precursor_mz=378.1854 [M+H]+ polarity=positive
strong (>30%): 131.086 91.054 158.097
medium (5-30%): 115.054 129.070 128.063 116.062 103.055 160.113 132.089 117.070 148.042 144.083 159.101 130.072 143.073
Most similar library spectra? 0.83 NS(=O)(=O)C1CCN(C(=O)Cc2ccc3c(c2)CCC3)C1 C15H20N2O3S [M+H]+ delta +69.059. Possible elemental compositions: C14H30F2NO6P (+0.6 ppm), C19H27N3O3S (+2.1 ppm), C13H28N7O2PS (+4.9 ppm), C13H27ClF3N5O2 (-6.4 ppm), C16H29ClFN5S (-9.3 ppm); 68 CHNOPSFCl formulas within 10 ppm. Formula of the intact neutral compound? C19H27N3O3S. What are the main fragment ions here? 158.097 C11H12N+, 131.086 C10H11+, 129.070 C10H9+, 128.063 C10H8+, 116.062 C9H8+, 115.054 C9H7+, 103.055 C8H7+, 91.054 C7H7+. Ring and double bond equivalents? 8. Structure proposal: CCS(=O)(=O)N1CCC(c2ccccc2)(c2nc(C(C)(C)C)no2)CC1. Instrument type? Bruker timsTOF Pro 2. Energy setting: 60 eV. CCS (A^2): 181.4.
